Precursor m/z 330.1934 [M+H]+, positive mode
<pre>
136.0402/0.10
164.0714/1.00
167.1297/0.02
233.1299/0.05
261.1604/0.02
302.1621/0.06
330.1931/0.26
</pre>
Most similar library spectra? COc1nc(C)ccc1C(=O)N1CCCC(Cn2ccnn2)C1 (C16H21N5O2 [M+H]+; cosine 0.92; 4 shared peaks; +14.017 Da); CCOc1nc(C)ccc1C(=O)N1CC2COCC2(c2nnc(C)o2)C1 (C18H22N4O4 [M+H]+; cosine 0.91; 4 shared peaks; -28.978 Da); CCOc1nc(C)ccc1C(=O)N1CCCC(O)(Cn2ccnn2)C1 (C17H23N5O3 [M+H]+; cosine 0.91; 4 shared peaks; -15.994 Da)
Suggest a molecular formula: C17H23N5O2
Major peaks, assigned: 302.1621 C15H20N5O2+, 164.0714 C9H10NO2+, 136.0402 C7H6NO2+
Best-matching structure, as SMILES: CCOc1nc(C)ccc1C(=O)N1CCCC(Cn2cncn2)C1
What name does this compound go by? 2-ethoxy-6-methyl-3-{3-[(1H-1,2,4-triazol-1-yl)methyl]piperidine-1-carbonyl}pyridine
Instrument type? Bruker timsTOF Pro 2
CE: 20 eV
CCS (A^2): 178.5
